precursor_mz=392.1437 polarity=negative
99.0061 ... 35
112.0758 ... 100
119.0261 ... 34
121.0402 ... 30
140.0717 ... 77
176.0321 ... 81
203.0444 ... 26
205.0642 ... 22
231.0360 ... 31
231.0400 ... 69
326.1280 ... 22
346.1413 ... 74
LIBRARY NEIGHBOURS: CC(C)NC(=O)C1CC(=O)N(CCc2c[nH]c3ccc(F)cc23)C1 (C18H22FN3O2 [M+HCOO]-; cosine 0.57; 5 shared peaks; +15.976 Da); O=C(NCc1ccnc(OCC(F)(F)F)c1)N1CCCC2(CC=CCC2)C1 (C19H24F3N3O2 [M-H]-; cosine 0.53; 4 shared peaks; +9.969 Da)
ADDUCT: [M+HCOO]-
FORMULA: C15H20F3N3O3
SMILES: FC(F)(F)COc1ccc(CNC(=O)NC2CCC(CO)C2)cn1
NAME: 3-[(1S,3R)-3-(hydroxymethyl)cyclopentyl]-1-{[6-(2,2,2-trifluoroethoxy)pyridin-3-yl]methyl}urea
INSTRUMENT: Bruker timsTOF Pro 2
COLLISION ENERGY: 40 eV
CCS: 194.7
